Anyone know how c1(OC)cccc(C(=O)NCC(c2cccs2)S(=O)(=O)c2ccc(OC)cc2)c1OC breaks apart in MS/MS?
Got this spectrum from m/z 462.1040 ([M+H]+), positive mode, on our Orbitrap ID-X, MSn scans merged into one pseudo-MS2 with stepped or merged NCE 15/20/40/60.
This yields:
92.0256 21
95.0490 34
121.0283 38
122.0361 182
150.0310 31
165.0545 999
168.0416 41
290.0846 859
462.1033 54
